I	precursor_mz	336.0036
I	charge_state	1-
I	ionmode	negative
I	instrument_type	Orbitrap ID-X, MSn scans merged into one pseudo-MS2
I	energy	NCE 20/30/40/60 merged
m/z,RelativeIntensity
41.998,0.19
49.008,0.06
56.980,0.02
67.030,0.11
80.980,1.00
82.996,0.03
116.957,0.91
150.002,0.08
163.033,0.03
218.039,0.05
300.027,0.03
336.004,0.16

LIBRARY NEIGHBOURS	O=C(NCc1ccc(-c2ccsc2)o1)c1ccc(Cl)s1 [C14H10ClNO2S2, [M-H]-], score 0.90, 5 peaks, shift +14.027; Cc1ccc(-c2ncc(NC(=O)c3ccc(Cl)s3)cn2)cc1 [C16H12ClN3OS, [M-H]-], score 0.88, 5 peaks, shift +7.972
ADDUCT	[M-H]-
CANDIDATE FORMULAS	C14H12ClN3OS2 (-0.5 ppm), C18H6F2NO2P (+1.3 ppm), C11H10ClF2N3O3S (+2.8 ppm), C11H4FN5O7 (+4.2 ppm); 52 CHNOPSFCl formulas within 5 ppm
FORMULA	C14H12ClN3OS2
PRECURSOR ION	C14H11ClN3OS2-
FRAGMENTS	116.957 C4H2ClS-, 80.980 C4HS-, 41.998 CNO-
DIAGNOSTIC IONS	41.998 = cyanate
SMILES	c1cnn(C(CNC(=O)c2ccc(Cl)s2)c2cccs2)c1
